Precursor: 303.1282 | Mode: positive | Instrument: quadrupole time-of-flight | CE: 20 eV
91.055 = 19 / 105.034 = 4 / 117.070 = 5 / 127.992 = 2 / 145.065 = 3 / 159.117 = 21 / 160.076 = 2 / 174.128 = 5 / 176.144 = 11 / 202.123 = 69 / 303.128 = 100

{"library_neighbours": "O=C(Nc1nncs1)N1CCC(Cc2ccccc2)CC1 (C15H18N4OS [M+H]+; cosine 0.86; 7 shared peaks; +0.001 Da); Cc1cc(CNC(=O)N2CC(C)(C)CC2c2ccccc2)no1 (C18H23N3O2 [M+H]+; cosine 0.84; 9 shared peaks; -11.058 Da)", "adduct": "[M+H]+", "formula": "C15H18N4OS", "fragments": "202.123 C13H16NO+, 176.144 C12H18N+, 174.128 C12H16N+, 159.117 C12H15+, 117.070 C9H9+, 105.034 C7H5O+, 91.055 C7H7+", "groups": "urea, benzene ring, pyrrolidine", "smiles": "CC1(C)CC(c2ccccc2)N(C(=O)Nc2cnns2)C1"}
